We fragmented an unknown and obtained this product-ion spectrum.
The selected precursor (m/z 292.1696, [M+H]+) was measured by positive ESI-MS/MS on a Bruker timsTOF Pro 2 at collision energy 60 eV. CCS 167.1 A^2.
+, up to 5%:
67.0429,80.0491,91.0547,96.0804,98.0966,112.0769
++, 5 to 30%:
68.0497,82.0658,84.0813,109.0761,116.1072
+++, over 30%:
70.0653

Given [M+H]+, one obtains M = 292.1696 - 1.0073 = 291.1623 Da.
Formula: C12H25N3O3S, +2.3 ppm, RDBE 2 (one of 14 candidates at 10 ppm).
Key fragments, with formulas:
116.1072 C6H14NO+, loss of C6H12N2O2S
84.0813 C5H10N+, loss of C7H16N2O3S
82.0658 C5H8N+, loss of C7H18N2O3S
70.0653 C4H8N+, loss of C8H18N2O3S; pyrrolinium (proline/pyrrolidine immonium)
68.0497 C4H6N+, loss of C8H20N2O3S
Correct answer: CNCC1CCCN1S(=O)(=O)N1CC(C)OCC1C with formula C12H25N3O3S
